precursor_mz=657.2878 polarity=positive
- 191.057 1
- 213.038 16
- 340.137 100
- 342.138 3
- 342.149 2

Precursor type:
[2M+Na]+
Molecular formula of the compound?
C15H19N5O3
Identify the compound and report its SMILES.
O=C(NCc1nc(-c2ccco2)n[nH]1)N1C2CCC1CC(O)C2
Instrument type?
Bruker timsTOF Pro 2
Collision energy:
60 eV
CCS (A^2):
248.9
